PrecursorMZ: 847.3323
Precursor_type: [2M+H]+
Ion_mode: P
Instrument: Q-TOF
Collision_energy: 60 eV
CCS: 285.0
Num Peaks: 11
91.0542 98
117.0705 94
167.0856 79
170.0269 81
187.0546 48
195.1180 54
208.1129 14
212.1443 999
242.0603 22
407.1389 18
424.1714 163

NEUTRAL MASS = 423.1617
FORMULA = C23H25N3O3S
FRAGMENTS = 212.1443 C15H18N+; 195.1180 C15H15+; 170.0269 C7H8NO2S+; 167.0856 C13H11+; 117.0705 C9H9+; 91.0542 C7H7+
DIAGNOSTIC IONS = 91.0542 = benzyl/tropylium
GROUPS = sulfonamide, urea, benzene ring
SMILES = NS(=O)(=O)c1cccc(CNC(=O)NCCC(c2ccccc2)c2ccccc2)c1
